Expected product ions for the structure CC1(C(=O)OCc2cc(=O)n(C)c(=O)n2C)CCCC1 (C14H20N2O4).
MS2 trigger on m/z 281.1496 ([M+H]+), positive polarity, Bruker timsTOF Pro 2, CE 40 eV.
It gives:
83.0856 34 C6H11+
84.0444 4
97.0521 4
114.0550 3
125.0714 100 C6H9N2O+
154.0744 17 C7H10N2O2+
171.0769 6 C7H11N2O3+
281.1485 4 C14H21N2O4+
Collision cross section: 167.7
